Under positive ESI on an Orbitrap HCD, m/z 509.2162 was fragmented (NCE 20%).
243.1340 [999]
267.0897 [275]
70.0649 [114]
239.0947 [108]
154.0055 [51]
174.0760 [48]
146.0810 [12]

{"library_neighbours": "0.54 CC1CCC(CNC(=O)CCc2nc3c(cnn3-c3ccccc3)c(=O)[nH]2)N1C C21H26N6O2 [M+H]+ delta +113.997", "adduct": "[M+H]+", "candidate_formulas": "C24H33ClN4O6 (+0.1 ppm), C19H38F2N2O7S2 (+0.1 ppm), C14H35F2N10O2PS2 (-0.5 ppm); 166 CHNOPSFCl formulas within 5 ppm", "formula": "C24H33ClN4O6", "smiles": "CCOC1OC(=O)CC1NC(=O)C1CCCN1C(=O)C(NC(=O)c1ccc(N)c(Cl)c1)C(C)(C)C", "name": "Belnacasan"}
